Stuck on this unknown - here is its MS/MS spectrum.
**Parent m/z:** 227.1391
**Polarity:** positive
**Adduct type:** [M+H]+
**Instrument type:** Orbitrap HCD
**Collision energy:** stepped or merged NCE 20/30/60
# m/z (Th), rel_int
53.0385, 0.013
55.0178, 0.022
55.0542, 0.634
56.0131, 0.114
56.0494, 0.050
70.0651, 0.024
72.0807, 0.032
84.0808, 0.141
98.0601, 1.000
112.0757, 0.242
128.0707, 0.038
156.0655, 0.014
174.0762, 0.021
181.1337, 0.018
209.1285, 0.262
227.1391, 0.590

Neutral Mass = 226.1317
Precursor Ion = C11H19N2O3+
Fragments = 209.1285 C11H17N2O2+, 98.0601 C5H8NO+, 55.0542 C4H7+
Neutral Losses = H2O (water) to 209.1285
Diagnostic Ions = 84.0808 = tetrahydropyridinium (piperidine type); 70.0651 = pyrrolinium (proline/pyrrolidine immonium)
Formula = C11H18N2O3
Rdbe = 4
Groups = carboxylic acid; urea; piperidine; pyrrolidine
Smiles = C1(C(=O)O)CCCN(C(=O)N2CCCC2)C1
